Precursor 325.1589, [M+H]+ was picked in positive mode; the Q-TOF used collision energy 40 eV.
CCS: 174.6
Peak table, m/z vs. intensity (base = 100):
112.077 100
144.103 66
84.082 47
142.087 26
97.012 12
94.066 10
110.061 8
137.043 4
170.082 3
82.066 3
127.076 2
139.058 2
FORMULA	C16H24N2O3S
RDBE	6
SMILES	COC(=O)C1CCN(C(=O)NCC(C)Cc2cccs2)CC1
